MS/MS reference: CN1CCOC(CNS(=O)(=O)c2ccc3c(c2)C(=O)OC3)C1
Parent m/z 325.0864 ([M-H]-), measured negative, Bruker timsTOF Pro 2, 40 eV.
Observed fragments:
ProductMz	height
103.043	33
104.051	18
105.033	3
108.004	6
111.067	12
118.065	7
120.044	4
133.029	51
135.998	12
142.065	20
172.101	7
179.988	8
179.993	4
193.066	5
196.991	83
210.993	3
212.003	51
217.135	100
254.013	4
325.087	83
